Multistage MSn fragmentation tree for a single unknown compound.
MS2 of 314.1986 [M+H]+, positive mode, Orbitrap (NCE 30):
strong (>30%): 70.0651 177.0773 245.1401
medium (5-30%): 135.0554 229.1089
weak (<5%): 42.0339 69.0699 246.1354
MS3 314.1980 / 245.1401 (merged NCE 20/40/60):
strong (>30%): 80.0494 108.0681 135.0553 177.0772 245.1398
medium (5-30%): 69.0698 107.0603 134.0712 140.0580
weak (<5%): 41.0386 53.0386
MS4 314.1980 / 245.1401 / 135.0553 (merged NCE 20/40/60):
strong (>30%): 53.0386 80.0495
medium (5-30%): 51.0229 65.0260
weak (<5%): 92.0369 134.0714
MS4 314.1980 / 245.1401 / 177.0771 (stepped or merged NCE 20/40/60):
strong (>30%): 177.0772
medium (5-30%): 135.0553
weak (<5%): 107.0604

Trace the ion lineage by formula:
C17H24N5O+, minus C4H7N gives C13H17N4O+, minus C5H8 gives C8H9N4O+
1. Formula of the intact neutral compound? C17H23N5O
2. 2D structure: CN(c1cc(-c2nc(C3(N)CCC3)no2)ccn1)C1CCCC1
